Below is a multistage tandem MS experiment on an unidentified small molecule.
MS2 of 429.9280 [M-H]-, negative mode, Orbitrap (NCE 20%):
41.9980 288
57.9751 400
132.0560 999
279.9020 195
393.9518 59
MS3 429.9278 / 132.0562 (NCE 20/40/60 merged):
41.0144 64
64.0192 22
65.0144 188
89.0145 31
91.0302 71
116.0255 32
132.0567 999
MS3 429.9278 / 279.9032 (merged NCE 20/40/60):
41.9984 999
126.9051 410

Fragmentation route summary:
C14H10ClIN3OS-, minus C7H6N2S gives C7H4ClINO-
What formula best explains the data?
C14H11ClIN3OS
SMILES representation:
Cc1ccnc(NC(=S)NC(=O)c2cc(I)ccc2Cl)c1
